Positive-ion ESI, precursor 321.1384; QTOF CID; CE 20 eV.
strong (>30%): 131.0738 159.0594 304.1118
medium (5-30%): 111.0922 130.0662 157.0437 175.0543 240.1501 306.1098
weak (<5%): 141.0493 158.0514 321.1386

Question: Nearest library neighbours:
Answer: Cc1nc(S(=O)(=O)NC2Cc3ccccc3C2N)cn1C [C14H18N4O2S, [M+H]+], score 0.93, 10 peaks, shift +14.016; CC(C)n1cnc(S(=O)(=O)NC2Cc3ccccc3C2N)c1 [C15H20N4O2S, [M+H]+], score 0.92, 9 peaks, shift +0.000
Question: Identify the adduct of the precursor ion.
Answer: [M+H]+
Question: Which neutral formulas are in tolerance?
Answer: C11H23ClF2N2O4 (-1.0 ppm), C15H20N4O2S (+1.3 ppm), C10H20F4N4OS (+5.4 ppm), C8H23ClFN6O2P (+5.8 ppm), C12H24N4O2S2 (-9.2 ppm); 49 CHNOPSFCl formulas within 10 ppm
Question: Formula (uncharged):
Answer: C15H20N4O2S
Question: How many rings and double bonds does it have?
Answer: 8
Question: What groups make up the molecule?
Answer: primary amine, sulfonamide, benzene ring, imidazole
Question: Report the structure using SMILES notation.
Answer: CCn1cc(S(=O)(=O)NC2Cc3ccccc3C2N)nc1C
Question: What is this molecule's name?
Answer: N-[(1R,2R)-1-amino-2,3-dihydro-1H-inden-2-yl]-1-ethyl-2-methyl-1H-imidazole-4-sulfonamide
